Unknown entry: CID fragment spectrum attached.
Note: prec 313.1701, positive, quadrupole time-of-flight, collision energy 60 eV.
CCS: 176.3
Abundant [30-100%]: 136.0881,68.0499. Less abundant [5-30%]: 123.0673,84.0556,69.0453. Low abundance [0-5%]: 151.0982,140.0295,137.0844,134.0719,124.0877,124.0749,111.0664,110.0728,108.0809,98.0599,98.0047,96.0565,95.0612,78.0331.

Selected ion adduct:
[M+H]+
Anyone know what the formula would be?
C14H24N4O2S
SMILES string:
Cc1nc2n(n1)CCCC2NS(=O)(=O)CC1CCCCC1
Chemical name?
1-cyclohexyl-N-{2-methyl-5H,6H,7H,8H-[1,2,4]triazolo[1,5-a]pyridin-8-yl}methanesulfonamide
